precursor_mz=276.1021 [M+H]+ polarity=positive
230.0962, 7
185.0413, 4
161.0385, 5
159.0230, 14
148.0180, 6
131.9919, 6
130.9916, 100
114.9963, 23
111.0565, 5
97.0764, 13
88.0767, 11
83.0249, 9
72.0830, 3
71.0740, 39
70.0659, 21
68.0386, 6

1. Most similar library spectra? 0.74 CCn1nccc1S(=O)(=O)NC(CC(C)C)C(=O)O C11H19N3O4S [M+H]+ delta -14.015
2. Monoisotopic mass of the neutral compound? 275.0940
3. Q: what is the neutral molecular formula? C10H17N3O4S
4. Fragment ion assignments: 159.0230 C5H7N2O2S+, 130.9916 C3H3N2O2S+, 114.9963 C3H3N2OS+, 71.0740 C4H9N+, 70.0659 C4H8N+
5. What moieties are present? carboxylic acid; sulfonamide; pyrazole
6. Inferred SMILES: CCn1nccc1S(=O)(=O)NC(C(=O)O)C(C)C
7. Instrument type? Bruker timsTOF Pro 2
8. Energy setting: 40 eV
9. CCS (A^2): 158.9
